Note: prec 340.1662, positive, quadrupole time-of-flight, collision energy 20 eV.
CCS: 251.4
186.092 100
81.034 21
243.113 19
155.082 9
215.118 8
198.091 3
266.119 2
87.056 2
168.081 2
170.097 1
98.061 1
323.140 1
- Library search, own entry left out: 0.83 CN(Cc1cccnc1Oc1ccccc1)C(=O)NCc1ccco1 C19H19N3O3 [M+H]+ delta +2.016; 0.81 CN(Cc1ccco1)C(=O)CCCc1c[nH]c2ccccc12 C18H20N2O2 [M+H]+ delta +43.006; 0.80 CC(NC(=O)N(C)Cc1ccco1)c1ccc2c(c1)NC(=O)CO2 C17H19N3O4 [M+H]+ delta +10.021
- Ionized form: [M+H]+
- Candidate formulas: C11H23ClFN7O2 (+1.0 ppm), C19H21N3O3 (+1.9 ppm), C14H19F2N7O (-8.8 ppm); 44 CHNOPSFCl formulas within 10 ppm
- Which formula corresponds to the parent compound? C19H21N3O3
- Write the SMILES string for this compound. C(=O)(CCCc1c[nH]c2ccccc12)NCC(=O)NCc1ccco1
